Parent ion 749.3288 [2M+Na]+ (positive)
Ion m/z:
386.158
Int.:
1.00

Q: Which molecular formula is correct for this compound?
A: C20H21N5O2
Q: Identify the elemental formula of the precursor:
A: C40H42N10NaO4+
Q: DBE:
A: 13
Q: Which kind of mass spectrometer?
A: Bruker timsTOF Pro 2
Q: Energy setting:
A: stepped 20/40/60 eV
Q: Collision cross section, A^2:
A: 265.3
